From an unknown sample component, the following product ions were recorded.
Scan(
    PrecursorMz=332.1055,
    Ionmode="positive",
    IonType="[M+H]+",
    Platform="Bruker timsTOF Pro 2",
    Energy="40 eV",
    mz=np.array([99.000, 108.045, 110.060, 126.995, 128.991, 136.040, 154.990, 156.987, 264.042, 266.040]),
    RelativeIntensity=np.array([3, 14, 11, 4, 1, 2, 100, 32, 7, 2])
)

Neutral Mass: 331.0975
Precursor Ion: C18H19ClNO3+
Fragments: 264.042 C13H11ClNO3+, 154.990 C7H4ClO2+, 126.995 C6H4ClO+, 110.060 C6H8NO+, 108.045 C6H6NO+
Formula: C18H18ClNO3
Rdbe: 10
Groups: amide, phenol, benzene ring, aryl chloride
Smiles: O=C(Nc1ccc(OC2CCCC2)cc1)c1ccc(O)c(Cl)c1
Name: 3-chloro-N-[4-(cyclopentyloxy)phenyl]-4-hydroxybenzamide
